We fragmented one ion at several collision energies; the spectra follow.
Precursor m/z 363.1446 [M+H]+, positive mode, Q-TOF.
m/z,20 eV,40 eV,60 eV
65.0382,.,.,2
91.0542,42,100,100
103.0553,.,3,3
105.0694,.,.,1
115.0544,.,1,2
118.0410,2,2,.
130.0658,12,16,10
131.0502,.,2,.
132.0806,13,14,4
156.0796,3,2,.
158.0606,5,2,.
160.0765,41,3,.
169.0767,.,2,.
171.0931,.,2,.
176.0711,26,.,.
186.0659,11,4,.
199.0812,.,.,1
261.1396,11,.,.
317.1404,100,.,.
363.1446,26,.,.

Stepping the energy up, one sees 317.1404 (C19H17N4O+) lose its lead to 91.0542 (C7H7+).
Question: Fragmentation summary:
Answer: 317.1404 C19H17N4O+; 186.0659 C10H8N3O+; 176.0711 C10H10NO2+; 160.0765 C10H10NO+; 132.0806 C9H10N+; 130.0658 C9H8N+; 91.0542 C7H7+
Question: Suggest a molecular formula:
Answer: C20H18N4O3
Question: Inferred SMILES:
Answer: O=C(O)C1Cc2ccccc2CN1C(=O)c1cn(Cc2ccccc2)nn1
Question: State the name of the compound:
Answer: 2-(1-benzyl-1H-1,2,3-triazole-4-carbonyl)-1,2,3,4-tetrahydroisoquinoline-3-carboxylic acid
